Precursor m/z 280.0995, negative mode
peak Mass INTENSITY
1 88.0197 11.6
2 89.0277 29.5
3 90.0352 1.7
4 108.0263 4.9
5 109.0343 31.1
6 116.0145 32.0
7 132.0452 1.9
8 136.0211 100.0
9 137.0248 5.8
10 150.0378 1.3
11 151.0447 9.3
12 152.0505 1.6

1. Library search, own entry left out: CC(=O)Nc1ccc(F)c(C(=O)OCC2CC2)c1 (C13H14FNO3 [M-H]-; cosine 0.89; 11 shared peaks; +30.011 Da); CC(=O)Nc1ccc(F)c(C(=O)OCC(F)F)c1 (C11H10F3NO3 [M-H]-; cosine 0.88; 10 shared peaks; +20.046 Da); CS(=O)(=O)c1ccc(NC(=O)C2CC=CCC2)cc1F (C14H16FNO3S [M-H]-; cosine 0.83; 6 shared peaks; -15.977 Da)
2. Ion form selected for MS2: [M-H]-
3. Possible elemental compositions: C14H16FNO4 (+1.6 ppm), C9H17ClFN5O2 (+4.6 ppm), C14H19NO3S (-6.4 ppm), C12H16ClN5O (+8.7 ppm), C11H16N5O2P (+9.3 ppm); 25 CHNOPSFCl formulas within 10 ppm
4. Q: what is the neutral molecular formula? C14H16FNO4
5. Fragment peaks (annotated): 136.0211 C7H3FNO-, 116.0145 C7H2NO-, 109.0343 C6H4FN-
6. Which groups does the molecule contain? ester, amide, benzene ring, aryl fluoride
7. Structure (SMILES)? CC(=O)Nc1ccc(F)c(C(=O)OCC2(C)COC2)c1
8. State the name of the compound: (3-methyloxetan-3-yl)methyl 5-acetamido-2-fluorobenzoate
9. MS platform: Bruker timsTOF Pro 2
10. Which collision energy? 60 eV
11. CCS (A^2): 167.8
